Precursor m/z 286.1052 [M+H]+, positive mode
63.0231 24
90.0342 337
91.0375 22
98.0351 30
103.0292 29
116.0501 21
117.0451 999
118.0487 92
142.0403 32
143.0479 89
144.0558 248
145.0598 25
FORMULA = C12H11N7O2
PRECURSOR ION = C12H12N7O2+
FRAGMENTS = 144.0558 C8H6N3+; 117.0451 C7H5N2+; 90.0342 C6H4N+
SMILES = c1(-n2cccn2)cccc(C(=O)NCc2n[nH]c(=O)[nH]2)n1
INSTRUMENT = Bruker timsTOF Pro 2
COLLISION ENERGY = 60 eV
CCS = 158.7
